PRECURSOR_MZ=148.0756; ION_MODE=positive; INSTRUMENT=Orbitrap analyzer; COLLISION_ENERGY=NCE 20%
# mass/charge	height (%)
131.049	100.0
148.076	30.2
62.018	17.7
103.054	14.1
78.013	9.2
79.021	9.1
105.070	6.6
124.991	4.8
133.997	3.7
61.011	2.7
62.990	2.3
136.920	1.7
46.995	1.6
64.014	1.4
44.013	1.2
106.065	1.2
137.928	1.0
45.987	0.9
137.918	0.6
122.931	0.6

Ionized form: [M+H]+. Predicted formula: C9H9NO. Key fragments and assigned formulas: 131.049 C9H7O+, 105.070 C8H9+, 103.054 C8H7+.
